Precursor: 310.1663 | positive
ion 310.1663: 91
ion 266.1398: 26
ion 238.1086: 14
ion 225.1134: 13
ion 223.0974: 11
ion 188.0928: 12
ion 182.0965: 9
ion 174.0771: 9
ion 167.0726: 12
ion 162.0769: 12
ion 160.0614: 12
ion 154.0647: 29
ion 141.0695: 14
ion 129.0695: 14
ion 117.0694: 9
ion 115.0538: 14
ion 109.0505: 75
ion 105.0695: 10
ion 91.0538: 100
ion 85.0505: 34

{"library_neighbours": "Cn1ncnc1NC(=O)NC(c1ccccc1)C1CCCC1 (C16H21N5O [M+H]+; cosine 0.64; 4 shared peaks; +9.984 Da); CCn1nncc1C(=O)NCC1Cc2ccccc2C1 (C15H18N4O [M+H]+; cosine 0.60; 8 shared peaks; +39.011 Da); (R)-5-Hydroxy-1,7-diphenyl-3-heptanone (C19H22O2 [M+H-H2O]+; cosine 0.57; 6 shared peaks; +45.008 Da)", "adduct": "[M+H]+", "neutral_mass": "309.1590", "formula": "C17H19N5O", "precursor_ion": "C17H20N5O+", "diagnostic_ions": "91.0538 = benzyl/tropylium", "smiles": "c1(N2CCOCC2)c(Cc2ccccc2)c(C)nc2ncnn12", "instrument": "Orbitrap ID-X", "collision_energy": "60% (normalized)"}
